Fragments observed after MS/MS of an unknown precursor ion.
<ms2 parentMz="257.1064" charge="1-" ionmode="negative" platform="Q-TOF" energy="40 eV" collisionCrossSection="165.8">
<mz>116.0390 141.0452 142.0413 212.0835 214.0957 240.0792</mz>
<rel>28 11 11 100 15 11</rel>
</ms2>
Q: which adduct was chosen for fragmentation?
[M-H]-
Neutral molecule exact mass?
258.1117
Molecular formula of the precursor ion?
C13H13N4O2-
For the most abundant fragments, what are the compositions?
240.0792 C13H10N3O2-; 212.0835 C12H10N3O-; 142.0413 C8H4N3-; 116.0390 C7H4N2-
Calculated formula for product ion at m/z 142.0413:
C8H4N3-
Neutral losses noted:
H3N (ammonia) to 240.0792, CH3NO (formamide (or NH3 + CO)) to 212.0835
Composition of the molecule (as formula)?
C13H14N4O2
rdbe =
9
Functional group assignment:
amide; benzene ring; pyrrolidine; imidazole
Write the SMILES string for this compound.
NC(=O)C1CCCN1C(=O)c1ccc2[nH]cnc2c1
